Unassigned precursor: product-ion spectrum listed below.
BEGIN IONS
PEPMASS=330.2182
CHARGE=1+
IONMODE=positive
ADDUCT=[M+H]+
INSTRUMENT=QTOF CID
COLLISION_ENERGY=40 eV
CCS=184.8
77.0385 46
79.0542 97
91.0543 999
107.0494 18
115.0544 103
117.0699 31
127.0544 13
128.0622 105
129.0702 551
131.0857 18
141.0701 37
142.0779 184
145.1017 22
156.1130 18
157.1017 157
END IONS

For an [M+H]+ ion, the uncharged species has mass 330.2182 - 1.0073 = 329.2109 Da.
Taking C19H27N3O2 from the 20 candidates at 10 ppm (+1.8 ppm error, RDBE 8).
Proposed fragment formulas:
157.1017 C12H13+, loss of C7H15N3O2
142.0779 C11H10+, loss of C8H18N3O2
129.0702 C10H9+, loss of C9H19N3O2
128.0622 C10H8+, loss of C9H20N3O2
91.0543 C7H7+, loss of C12H21N3O2; benzyl/tropylium
Pieces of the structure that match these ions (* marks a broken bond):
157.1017 *CC1(C(*)c2ccccc2)CCC1
142.0779 *C(c1ccccc1)C1(*)CCC1
91.0543 *C(*)c1ccccc1
The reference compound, CC(C)(C)c1nc(CNC(c2ccccc2)C2(CO)CCC2)no1, has the formula C19H27N3O2.
Stereo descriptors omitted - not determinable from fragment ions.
